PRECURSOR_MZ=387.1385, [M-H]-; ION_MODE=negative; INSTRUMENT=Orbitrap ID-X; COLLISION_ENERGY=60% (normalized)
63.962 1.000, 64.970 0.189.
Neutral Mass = 388.1457
Formula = C20H24N2O4S
Groups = amide, methoxy, aniline nitrogen, sulfonamide, benzene ring
Smiles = COc1ccc(CCC(=O)Nc2ccc(N3CCCCS3(=O)=O)cc2)cc1
